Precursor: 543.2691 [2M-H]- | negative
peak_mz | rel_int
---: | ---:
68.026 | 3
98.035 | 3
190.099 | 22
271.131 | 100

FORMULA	C13H16N6O
NAME	2-(pyrrolidin-1-yl)-N-[(1H-1,2,3-triazol-4-yl)methyl]pyridine-3-carboxamide
SMILES	N1(c2ncccc2C(=O)NCc2c[nH]nn2)CCCC1
INSTRUMENT	Bruker timsTOF Pro 2
COLLISION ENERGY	40 eV
CCS	223.1
